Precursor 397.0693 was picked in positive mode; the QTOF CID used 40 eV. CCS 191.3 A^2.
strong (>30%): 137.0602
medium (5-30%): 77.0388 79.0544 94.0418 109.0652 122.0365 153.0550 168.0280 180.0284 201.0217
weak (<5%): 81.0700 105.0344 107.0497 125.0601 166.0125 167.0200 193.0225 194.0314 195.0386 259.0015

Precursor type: [M+H]+
Molecule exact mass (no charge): 396.0614
Proposed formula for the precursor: C17H18FN2O4S2+
List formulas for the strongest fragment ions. 201.0217 C8H9O4S+, 180.0284 C9H7FNS+, 168.0280 C8H7FNS+, 137.0602 C8H9O2+, 122.0365 C7H6O2+, 109.0652 C7H9O+, 94.0418 C6H6O+, 77.0388 C6H5+
Assign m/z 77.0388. C6H5+
Determine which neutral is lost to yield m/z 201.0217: C9H9FN2S
Substructure-indicative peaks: 77.0388 = phenyl
Chemical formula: C17H17FN2O4S2
What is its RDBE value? 10
Groups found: methoxy; sulfonamide; benzene ring; thiazole; aryl fluoride
Annotated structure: COc1ccc(S(=O)(=O)NCCc2nc3cc(F)ccc3s2)cc1OC
